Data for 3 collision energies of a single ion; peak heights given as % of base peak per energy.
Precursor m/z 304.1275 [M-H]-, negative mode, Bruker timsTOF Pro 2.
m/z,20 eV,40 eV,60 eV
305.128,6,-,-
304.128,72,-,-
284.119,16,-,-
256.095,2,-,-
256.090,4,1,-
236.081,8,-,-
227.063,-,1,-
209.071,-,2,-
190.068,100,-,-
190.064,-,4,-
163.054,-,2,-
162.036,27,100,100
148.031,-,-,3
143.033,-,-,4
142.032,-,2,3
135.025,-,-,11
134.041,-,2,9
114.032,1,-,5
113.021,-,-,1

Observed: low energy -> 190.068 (C11H9FNO-) base peak; high energy -> 162.036 (C9H5FNO-) base peak.
1. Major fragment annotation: 284.119 C16H15FN3O-, 190.068 C11H9FNO-, 162.036 C9H5FNO-, 135.025 C8H4FO-
2. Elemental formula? C16H17F2N3O
3. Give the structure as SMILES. c1(F)cccc(F)c1C1(C(=O)NCCc2cn[nH]c2)CCC1
4. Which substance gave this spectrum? 1-(2,6-difluorophenyl)-N-[2-(1H-pyrazol-4-yl)ethyl]cyclobutane-1-carboxamide
